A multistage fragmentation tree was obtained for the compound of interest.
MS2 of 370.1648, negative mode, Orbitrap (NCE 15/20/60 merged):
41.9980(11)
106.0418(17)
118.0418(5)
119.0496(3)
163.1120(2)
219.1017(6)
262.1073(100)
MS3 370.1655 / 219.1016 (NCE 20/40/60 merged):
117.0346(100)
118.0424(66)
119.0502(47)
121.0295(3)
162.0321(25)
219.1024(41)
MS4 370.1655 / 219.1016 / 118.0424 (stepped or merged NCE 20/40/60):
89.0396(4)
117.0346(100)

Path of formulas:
C21H24NO5-, minus C8H9NO2 gives C13H15O3-, minus C5H9O2 gives C8H6O-
Q: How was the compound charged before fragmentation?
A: [M-H]-
Q: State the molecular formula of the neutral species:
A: C21H25NO5
Q: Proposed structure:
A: CC(C)(C)Oc1ccc(CC(NC(=O)OCc2ccccc2)C(=O)O)cc1
Q: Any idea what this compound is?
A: Z-TYR(TBU)-OH
